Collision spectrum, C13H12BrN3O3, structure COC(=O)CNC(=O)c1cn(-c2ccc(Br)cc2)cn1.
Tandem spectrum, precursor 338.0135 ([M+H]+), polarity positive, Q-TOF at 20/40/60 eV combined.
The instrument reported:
strong (>30%): 142.0531 248.9663
medium (5-30%): 115.0418 170.0481 181.9603 193.9603 277.9925 338.0134
weak (<5%): 154.9491 292.0082
Collision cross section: 174.7
